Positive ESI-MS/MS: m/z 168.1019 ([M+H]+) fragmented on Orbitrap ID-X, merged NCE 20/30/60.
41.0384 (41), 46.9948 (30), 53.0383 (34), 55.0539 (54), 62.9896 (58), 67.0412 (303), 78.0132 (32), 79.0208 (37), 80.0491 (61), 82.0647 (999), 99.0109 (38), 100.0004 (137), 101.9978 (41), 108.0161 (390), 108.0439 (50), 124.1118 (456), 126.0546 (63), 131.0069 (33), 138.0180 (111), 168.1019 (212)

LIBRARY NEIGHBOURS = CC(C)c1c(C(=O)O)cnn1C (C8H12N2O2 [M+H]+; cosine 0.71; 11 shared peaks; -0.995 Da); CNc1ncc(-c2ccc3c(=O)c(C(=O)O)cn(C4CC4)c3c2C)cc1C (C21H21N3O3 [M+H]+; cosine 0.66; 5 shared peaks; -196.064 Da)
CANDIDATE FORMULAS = C9H13NO2 (0.0 ppm)
FORMULA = C9H13NO2
RDBE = 4
SMILES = Cc1c(C(=O)O)ccn1C(C)C
